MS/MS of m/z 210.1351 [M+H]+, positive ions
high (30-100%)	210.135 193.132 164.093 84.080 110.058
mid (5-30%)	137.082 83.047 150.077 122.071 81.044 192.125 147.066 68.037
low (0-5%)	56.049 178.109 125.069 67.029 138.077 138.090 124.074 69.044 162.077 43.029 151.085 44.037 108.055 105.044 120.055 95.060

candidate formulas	C9H15N5O (+0.8 ppm), C6H16FN5O2 (-4.7 ppm)
formula	C9H15N5O
fragments	193.132 C9H15N5+, 164.093 C7H10N5+, 137.082 C6H9N4+, 110.058 C4H6N4+, 84.080 C5H10N+
groups	piperidine, pyrimidine
smiles	N=c1nc(N2CCCCC2)cc(N)n1O
name	minoxidil
instrument	Orbitrap ID-X
collision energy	NCE 20/30/45/60 merged
